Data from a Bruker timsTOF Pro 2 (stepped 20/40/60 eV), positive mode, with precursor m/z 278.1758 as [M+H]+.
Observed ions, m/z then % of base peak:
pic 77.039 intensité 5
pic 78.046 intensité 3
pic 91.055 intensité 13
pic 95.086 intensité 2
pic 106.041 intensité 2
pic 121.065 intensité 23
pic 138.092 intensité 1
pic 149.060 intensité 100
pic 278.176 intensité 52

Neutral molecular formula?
C16H23NO3
Which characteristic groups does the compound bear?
amide, alcohol, methoxy, benzene ring, piperidine
SMILES:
COc1ccc(C(=O)N2CCC(CO)CC2C)c(C)c1
